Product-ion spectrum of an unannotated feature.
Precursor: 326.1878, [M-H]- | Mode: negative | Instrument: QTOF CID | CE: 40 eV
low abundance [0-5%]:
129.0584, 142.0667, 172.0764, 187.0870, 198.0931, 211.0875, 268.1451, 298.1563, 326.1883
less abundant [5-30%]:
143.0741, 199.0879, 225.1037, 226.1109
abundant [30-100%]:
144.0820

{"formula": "C19H25N3O2", "smiles": "Cc1ccc2[nH]c(C(=O)NCC3CN(C4CC4)CCO3)cc2c1C"}
